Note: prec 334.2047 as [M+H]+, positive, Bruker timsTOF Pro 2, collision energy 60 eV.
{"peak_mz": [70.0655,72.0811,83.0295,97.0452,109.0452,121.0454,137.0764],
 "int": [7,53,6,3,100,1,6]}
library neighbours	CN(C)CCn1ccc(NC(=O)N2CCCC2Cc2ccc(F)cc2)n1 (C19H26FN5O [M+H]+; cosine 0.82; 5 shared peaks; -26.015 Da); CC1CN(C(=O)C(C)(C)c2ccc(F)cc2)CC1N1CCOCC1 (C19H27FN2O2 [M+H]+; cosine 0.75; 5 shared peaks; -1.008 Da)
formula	C17H24FN5O
fragments	137.0764 C9H10F+; 109.0452 C7H6F+; 72.0811 C4H10N+; 70.0655 C4H8N+
smiles	C(C)(C)(NC(=O)Nc1ccn(CCN(C)C)n1)c1cccc(F)c1
